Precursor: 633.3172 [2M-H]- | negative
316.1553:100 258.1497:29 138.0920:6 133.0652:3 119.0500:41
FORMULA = C18H23NO4
GROUPS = carboxylic acid; amide; benzene ring
SMILES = O(CC(=O)O)c1ccc(C(C)NC(=O)C2CCC=CCC2)cc1
INSTRUMENT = Bruker timsTOF Pro 2
COLLISION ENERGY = 40 eV
CCS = 256.7
